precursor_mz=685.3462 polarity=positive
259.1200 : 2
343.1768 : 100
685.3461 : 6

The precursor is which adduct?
[2M+H]+
Suggest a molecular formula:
C18H22N4O3
Any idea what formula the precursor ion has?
C36H45N8O6+
What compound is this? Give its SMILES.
CC(C)(C)c1nc(-c2ccc(NC(=O)C3CCC(=O)NC3)cc2)no1
MS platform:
Bruker timsTOF Pro 2
Collision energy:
20 eV
CCS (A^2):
272.0
